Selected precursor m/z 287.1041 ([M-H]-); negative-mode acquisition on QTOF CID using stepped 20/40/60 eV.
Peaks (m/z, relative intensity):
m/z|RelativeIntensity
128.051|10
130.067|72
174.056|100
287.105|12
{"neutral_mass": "288.1110", "precursor_ion": "C15H15N2O4-", "fragments": "130.067 C9H8N-, 128.051 C9H6N-", "formula": "C15H16N2O4", "rdbe": "9", "groups": "carboxylic acid, amide, benzene ring, indole, morpholine", "name": "4-(1-methyl-1H-indole-3-carbonyl)morpholine-3-carboxylic acid", "smiles": "Cn1cc(C(=O)N2CCOCC2C(=O)O)c2ccccc21"}
